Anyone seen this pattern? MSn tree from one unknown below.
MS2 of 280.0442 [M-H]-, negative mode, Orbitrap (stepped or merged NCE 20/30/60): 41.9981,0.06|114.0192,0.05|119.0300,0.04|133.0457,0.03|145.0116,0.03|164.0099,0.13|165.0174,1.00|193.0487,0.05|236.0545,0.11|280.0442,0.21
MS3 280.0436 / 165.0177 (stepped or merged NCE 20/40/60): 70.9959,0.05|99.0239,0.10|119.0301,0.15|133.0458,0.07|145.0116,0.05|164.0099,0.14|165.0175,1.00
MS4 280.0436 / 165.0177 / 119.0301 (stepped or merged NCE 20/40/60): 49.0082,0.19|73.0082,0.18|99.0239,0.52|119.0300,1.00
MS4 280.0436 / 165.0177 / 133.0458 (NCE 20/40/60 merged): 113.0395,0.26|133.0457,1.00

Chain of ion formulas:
C13H11FNO3S-, minus C4H5NO3 gives C9H6FS-, minus CH2S gives C8H4F-
C13H11FNO3S-, minus C4H5NO3 gives C9H6FS-, minus S gives C9H6F-
What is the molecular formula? C13H12FNO3S. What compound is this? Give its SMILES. Cc1c(C(=O)NC(C)C(=O)O)sc2ccc(F)cc12.
